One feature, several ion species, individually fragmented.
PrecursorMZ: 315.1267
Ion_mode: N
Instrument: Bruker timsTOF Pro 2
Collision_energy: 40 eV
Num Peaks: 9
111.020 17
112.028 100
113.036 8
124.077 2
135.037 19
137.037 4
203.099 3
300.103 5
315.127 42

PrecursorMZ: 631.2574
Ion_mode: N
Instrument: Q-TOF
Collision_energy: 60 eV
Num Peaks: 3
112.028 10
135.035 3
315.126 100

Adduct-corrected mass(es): 316.1340 from 315.1267 as [M-H]-, 316.1323 from 631.2574 as [2M-H]-.
formula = C16H17FN4O2
fragments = from the [2M-H]- precursor, 315.126 C16H16FN4O2-
smiles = CC1(C2CCN(c3cccc(F)c3C#N)CC2)NC(=O)NC1=O
